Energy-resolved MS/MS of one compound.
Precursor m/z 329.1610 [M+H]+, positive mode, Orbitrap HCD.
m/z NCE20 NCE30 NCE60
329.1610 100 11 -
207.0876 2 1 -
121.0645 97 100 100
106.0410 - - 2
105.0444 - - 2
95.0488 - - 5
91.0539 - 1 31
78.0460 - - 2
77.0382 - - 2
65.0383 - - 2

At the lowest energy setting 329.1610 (C17H21N4O3+) is the base peak; at the highest, 121.0645 (C8H9O+) is.
FRAGMENTS: 121.0645 C8H9O+; 91.0539 C7H7+
FORMULA: C17H20N4O3
SMILES: COc1cccc(CNC(=O)c2cc(N3CCOCC3)ncn2)c1
